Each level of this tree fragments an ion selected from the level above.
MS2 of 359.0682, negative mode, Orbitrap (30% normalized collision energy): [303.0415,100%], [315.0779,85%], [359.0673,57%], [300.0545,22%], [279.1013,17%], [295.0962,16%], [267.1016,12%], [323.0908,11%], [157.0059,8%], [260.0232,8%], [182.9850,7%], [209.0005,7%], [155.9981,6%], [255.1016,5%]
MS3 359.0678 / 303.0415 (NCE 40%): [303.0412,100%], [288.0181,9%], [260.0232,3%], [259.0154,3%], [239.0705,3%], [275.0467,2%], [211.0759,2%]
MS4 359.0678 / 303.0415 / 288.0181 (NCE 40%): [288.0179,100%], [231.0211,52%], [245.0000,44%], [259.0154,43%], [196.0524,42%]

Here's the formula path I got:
C19H16ClO5-, minus C3H4O gives C16H12ClO4-, minus CH3 gives C15H9ClO4-
State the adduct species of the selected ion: [M-H]-
Neutral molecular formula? C19H17ClO5
Which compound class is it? Phenylpropanoids and polyketides > Depsides and depsidones
In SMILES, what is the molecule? CC=C(C)c1cc(O)c(C)c2c1Oc1cc(O)c(Cl)c(C)c1C(=O)O2
Substance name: 2-Chlorounguinol
Source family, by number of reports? Trichocomaceae
